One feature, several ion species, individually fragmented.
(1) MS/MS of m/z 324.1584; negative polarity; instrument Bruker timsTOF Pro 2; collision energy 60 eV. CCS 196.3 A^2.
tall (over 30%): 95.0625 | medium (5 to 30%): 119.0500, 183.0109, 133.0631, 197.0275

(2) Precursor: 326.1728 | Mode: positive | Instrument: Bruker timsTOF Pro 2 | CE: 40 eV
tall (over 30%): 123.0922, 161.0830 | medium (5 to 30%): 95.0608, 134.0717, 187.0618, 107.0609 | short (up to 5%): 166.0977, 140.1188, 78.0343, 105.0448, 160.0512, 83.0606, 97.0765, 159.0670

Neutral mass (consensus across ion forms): 325.1657 from 324.1584 as [M-H]-, 325.1655 from 326.1728 as [M+H]+
Predicted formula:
C16H19N7O
What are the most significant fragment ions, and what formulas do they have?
from the [M-H]- precursor, 95.0625 C5H7N2-
Give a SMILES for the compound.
Cc1cc(CC(C)NC(=O)Nc2cnn(-c3ccccn3)c2)n[nH]1
Title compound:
3-[1-(5-methyl-1H-pyrazol-3-yl)propan-2-yl]-1-[1-(pyridin-2-yl)-1H-pyrazol-4-yl]urea
